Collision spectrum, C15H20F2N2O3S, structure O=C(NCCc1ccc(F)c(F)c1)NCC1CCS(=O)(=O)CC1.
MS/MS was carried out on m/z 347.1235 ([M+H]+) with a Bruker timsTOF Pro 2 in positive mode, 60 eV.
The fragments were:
77.0383=79
79.0543=379
81.0699=1000
91.0547=64
101.0387=293
115.0355=66
121.0454=164
141.0516=420
147.0474=176
Ion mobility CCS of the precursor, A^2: 172.0
